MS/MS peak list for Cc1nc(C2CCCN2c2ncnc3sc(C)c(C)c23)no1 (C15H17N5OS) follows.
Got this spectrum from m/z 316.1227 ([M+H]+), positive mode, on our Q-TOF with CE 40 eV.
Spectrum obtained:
[316.124,12] (C15H18N5OS+)
[259.102,6]
[234.088,7]
[232.091,100] (C12H14N3S+)
[230.075,4] (C12H12N3S+)
[217.067,5]
[215.064,5] (C12H11N2S+)
[206.072,6]
[205.061,12]
[204.059,8] (C10H10N3S+)
[203.062,3]
[192.059,16] (C9H10N3S+)
[190.045,4] (C9H8N3S+)
[180.060,21] (C8H10N3S+)
[179.060,3]
[165.048,4] (C8H9N2S+)
[163.033,41] (C8H7N2S+)
[95.061,6] (C5H7N2+)
[70.065,9] (C4H8N+)
[68.050,3] (C4H6N+)
CCS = 169.7
